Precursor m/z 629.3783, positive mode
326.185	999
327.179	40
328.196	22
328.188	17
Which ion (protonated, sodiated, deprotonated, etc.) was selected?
[2M+Na]+
Neutral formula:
C17H25N3O2
Determine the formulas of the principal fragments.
326.185 C17H25N3NaO2+
Instrument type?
Bruker timsTOF Pro 2
Collision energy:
20 eV
CCS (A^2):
249.0
